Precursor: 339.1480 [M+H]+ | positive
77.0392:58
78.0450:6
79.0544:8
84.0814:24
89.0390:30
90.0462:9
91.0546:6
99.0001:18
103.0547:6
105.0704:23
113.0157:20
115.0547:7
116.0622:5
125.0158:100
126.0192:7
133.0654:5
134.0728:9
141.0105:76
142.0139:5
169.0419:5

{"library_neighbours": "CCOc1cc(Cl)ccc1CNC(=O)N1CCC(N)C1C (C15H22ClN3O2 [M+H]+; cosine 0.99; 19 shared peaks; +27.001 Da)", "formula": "C17H23ClN2O3", "precursor_ion": "C17H24ClN2O3+", "fragments": "141.0105 C7H6ClO+; 125.0158 C7H6Cl+; 77.0392 C6H5+", "rdbe": "7", "groups": "amide, benzene ring, pyrrolidine, aryl chloride", "smiles": "CCOc1cc(Cl)ccc1CNC(=O)C1(C)CCN(C(C)=O)C1", "instrument": "Bruker timsTOF Pro 2", "collision_energy": "60 eV", "ccs": "179.2"}
